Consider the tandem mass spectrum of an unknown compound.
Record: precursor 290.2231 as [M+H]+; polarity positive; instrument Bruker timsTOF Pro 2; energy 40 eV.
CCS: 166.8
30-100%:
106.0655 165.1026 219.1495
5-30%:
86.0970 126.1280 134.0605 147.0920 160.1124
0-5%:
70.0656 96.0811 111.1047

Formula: C17H27N3O
Smiles: CN(C(=O)CCc1ccncc1)C(C)(C)CN1CCCC1
